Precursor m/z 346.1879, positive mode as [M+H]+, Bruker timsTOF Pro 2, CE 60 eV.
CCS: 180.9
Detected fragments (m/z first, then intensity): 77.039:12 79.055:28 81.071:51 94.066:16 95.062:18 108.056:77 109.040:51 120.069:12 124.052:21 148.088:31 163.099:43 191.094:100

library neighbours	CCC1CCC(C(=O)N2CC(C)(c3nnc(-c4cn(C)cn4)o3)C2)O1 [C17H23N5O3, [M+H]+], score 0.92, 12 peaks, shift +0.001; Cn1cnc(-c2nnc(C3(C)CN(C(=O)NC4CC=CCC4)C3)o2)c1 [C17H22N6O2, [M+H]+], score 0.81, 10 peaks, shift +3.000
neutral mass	345.1801
candidate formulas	C17H23N5O3 (+1.5 ppm), C13H28FNO8 (+2.1 ppm), C13H27F3N3O2P (+3.8 ppm), C12H29F2N5S2 (-7.6 ppm); 37 CHNOPSFCl formulas within 10 ppm
formula	C17H23N5O3
fragments	191.094 C9H11N4O+, 163.099 C8H11N4+, 109.040 C5H5N2O+, 108.056 C5H6N3+, 81.071 C6H9+
groups	amide; imidazole
smiles	Cn1cnc(-c2nnc(C3(C)CN(C(=O)C4CCC(C)(C)O4)C3)o2)c1
name	2-[1-(5,5-dimethyloxolane-2-carbonyl)-3-methylazetidin-3-yl]-5-(1-methyl-1H-imidazol-4-yl)-1,3,4-oxadiazole
